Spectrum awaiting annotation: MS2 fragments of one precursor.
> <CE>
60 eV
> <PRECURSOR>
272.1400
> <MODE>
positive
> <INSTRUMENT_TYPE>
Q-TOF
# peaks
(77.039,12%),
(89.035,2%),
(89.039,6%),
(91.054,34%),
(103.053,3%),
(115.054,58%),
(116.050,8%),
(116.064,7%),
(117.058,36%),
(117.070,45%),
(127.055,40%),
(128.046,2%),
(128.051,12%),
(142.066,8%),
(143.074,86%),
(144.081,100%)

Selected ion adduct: [M+H]+. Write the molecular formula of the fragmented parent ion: C15H18N3O2+. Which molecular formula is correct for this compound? C15H17N3O2. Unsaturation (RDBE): 9. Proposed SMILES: CCC1NC(=O)N(CCc2cc3ccccc3[nH]2)C1=O.
